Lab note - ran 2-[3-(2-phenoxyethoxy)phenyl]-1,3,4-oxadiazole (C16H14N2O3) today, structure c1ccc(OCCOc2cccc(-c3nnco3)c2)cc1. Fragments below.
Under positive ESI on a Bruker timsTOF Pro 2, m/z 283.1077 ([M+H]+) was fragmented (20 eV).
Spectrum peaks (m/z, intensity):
strong (>30%): 189.0669 [C10H9N2O2+] 283.1089 [C16H15N2O3+]
medium (5-30%): 93.0711 [C7H9+] 121.0657 [C8H9O+] 147.0458 161.0720 [C9H9N2O+] 163.0511 [C8H7N2O2+]
weak (<5%): 77.0398 [C6H5+] 91.0556 [C7H7+] 103.0553 [C8H7+] 146.0607 241.0871
